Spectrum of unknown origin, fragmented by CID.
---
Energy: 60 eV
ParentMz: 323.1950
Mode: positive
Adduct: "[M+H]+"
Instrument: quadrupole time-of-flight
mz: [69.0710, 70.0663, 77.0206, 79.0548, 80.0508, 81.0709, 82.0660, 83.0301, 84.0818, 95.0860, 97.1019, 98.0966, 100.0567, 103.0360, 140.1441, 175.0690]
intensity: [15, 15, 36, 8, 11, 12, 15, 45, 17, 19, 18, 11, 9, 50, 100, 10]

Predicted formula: C15H25F3N2O2
Elucidated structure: CC(C)(C)C1CCN(C(=O)NCC2(C(F)(F)F)CC2)CC1O
